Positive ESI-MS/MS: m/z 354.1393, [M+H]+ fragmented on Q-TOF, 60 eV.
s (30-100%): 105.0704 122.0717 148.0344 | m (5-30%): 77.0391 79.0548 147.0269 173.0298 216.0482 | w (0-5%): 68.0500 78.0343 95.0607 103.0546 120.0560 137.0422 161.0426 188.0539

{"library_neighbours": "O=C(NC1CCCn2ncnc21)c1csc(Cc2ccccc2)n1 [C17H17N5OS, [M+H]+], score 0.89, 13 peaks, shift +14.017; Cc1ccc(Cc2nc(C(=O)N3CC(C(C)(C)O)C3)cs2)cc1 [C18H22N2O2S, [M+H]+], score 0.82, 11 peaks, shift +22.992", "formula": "C18H19N5OS", "fragments": "216.0482 C12H10NOS+; 173.0298 C10H7NS+; 122.0717 C6H8N3+; 105.0704 C8H9+; 79.0548 C6H7+", "groups": "amide, benzene ring, thiazole", "smiles": "Cc1ccc(Cc2nc(C(=O)NC3CCCn4ncnc43)cs2)cc1", "name": "2-[(4-methylphenyl)methyl]-N-{5H,6H,7H,8H-[1,2,4]triazolo[1,5-a]pyridin-8-yl}-1,3-thiazole-4-carboxamide"}
